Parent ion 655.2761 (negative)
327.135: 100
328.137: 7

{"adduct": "[2M-H]-", "formula": "C18H20N2O4", "fragments": "327.135 C18H19N2O4-", "instrument": "Bruker timsTOF Pro 2", "collision_energy": "20 eV", "ccs": "251.6"}
